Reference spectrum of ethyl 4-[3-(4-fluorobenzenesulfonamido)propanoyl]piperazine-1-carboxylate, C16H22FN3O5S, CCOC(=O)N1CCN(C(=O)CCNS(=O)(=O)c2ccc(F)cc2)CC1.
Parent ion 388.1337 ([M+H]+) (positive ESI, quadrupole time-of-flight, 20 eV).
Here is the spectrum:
dominant: 342.0927 / 388.1345 / 159.1133 / 188.0180 / 113.0714 | intermediate: 142.9966 / 158.9918 / 213.1243 / 316.1136 | minor: 230.0290 / 166.0981 / 199.0954
CCS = 187.6
